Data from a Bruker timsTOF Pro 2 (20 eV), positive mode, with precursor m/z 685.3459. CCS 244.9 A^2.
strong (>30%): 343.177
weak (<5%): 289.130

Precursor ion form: [2M+H]+
Annotate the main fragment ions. 343.177 C18H23N4O3+
Molecular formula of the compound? C18H22N4O3
SMILES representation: O=C(c1ccccc1OCC1CC1)N1CCC(O)(Cn2ccnn2)C1
